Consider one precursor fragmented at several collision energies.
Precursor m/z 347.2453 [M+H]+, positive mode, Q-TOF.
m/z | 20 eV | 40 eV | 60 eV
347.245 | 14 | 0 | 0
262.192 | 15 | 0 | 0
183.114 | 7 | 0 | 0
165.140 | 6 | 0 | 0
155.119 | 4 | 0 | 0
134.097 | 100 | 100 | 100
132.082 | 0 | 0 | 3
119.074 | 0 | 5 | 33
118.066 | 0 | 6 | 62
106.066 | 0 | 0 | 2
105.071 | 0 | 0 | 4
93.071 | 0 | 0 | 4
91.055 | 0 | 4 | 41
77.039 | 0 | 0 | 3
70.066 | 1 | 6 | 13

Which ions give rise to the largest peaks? 262.192 C15H24N3O+; 134.097 C9H12N+; 119.074 C8H9N+; 118.066 C8H8N+; 91.055 C7H7+; 70.066 C4H8N+. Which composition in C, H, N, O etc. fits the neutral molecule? C19H30N4O2. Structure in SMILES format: CC(C)NC(=O)N1CCCC1C(=O)N(C)Cc1ccccc1N(C)C.
